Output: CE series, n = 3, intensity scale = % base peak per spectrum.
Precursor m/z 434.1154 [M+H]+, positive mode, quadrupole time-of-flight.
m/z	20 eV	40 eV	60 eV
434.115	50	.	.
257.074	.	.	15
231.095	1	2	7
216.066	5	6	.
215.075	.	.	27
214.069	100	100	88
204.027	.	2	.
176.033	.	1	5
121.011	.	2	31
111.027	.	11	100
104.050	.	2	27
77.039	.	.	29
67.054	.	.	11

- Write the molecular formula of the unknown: C21H18F3N3O2S
- Structure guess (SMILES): O=C(Cn1cccc(C(F)(F)F)c1=O)NC1CCCc2nc(-c3ccccc3)sc21
